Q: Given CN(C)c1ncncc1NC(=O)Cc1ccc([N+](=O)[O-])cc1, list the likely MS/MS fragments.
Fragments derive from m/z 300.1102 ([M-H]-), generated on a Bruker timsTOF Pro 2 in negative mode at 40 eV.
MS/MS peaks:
Abundant (>30%): 162.0195 [C8H4NO3-]
Less abundant (5-30%): 132.0225; 136.0392 [C7H6NO2-]
Ion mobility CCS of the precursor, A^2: 175.1
